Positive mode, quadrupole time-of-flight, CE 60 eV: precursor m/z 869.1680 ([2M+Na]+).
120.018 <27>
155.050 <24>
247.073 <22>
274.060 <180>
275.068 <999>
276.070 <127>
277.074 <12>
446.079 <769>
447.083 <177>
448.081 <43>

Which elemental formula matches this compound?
C21H17N3O5S
Elemental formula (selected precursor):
C42H34N6NaO10S2+
Rings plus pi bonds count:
15
Output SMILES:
COc1ccc(S(=O)(=O)n2nc(OC(=O)c3ccc4ccccc4c3)cc2N)cc1
